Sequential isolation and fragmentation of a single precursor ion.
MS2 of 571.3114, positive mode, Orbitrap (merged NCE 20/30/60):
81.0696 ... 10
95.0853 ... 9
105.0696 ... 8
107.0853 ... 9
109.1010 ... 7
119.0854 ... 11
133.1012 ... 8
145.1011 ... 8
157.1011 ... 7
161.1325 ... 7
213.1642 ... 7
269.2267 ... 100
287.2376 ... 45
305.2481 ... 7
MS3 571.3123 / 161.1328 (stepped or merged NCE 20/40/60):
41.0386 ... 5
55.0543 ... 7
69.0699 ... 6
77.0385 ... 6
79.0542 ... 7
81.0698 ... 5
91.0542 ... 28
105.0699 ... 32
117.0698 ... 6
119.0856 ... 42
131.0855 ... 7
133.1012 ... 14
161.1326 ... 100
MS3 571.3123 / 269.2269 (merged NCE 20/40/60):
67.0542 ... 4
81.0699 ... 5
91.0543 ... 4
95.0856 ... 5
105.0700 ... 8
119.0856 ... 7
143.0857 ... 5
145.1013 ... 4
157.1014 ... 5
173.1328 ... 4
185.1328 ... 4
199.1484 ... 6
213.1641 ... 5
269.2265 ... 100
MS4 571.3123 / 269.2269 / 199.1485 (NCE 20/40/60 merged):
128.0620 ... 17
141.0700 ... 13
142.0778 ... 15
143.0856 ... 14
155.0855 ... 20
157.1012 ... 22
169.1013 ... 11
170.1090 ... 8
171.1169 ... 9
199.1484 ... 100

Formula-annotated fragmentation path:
C29H47O11+, minus C17H30O11 gives C12H17+
C29H47O11+, minus C9H18O11 gives C20H29+, minus C5H10 gives C15H19+
Adduct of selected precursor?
[M+H]+
Elemental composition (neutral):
C29H46O11
Based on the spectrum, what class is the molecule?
Terpene glycosides
Give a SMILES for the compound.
C=C1C(OC2OC(CO)C(O)C(O)C2O)CC2C(C)(C)C(O)CCC2(C)C1CCC(C)=CCOC(=O)CC(=O)O
